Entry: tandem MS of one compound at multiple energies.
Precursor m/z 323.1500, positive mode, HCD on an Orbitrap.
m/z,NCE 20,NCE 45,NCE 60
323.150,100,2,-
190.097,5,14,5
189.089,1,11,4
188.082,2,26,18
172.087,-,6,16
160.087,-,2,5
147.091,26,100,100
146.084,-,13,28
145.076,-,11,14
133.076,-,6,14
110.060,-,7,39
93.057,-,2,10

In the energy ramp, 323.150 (C18H19N4O2+) starts as the base peak and 147.091 (C9H11N2+) ends as it.
{"adduct": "[M+H]+", "fragments": "190.097 C10H12N3O+, 189.089 C10H11N3O+, 188.082 C10H10N3O+, 172.087 C10H10N3+, 147.091 C9H11N2+, 146.084 C9H10N2+, 145.076 C9H9N2+, 133.076 C8H9N2+", "formula": "C18H18N4O2", "smiles": "c1cc2nc(C)c(C(=O)NN=Cc3ccccc3OC)n2cc1C"}
